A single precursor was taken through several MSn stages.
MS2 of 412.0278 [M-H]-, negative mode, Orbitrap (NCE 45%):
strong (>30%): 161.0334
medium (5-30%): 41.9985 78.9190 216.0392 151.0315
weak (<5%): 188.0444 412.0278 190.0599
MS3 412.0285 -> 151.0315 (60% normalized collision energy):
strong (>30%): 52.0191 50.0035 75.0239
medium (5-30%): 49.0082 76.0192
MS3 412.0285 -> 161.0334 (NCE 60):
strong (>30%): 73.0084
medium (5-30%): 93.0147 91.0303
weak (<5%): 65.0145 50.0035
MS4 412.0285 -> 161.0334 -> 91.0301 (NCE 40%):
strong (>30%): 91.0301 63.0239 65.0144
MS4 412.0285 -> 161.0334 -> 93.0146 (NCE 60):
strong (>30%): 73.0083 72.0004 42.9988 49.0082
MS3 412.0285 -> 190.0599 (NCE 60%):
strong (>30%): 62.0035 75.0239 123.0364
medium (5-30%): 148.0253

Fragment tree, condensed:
C17H14BrF3N3O- -(C11H10BrNO)-> C6H4F3N2- -(CHF3)-> C5H3N2-
C17H14BrF3N3O- -(C10H7BrO)-> C7H7F3N3-
What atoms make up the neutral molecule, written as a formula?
C17H15BrF3N3O
Proposed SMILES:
O=C(N1CCc2[nH]nc(C(F)(F)F)c2C1)C1(c2ccc(Br)cc2)CC1
